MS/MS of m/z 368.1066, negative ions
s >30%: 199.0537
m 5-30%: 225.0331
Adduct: [M-H]-
Neutral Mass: 369.1147
Candidate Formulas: C21H20ClNO3 (+1.9 ppm), C19H19N3O3S (-2.3 ppm), C19H16FN3O4 (+3.8 ppm); 54 CHNOPSFCl formulas within 5 ppm
Formula: C19H19N3O3S
Precursor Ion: C19H18N3O3S-
Fragments: 225.0331 C9H9N2O3S-, 199.0537 C8H11N2O2S-
Groups: sulfonamide, urea, benzene ring
Smiles: c1ccc(NC(=O)Nc2ccc(S(=O)(=O)NCC)cc2)c2ccccc12
Instrument: Orbitrap ID-X
Collision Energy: NCE 15%
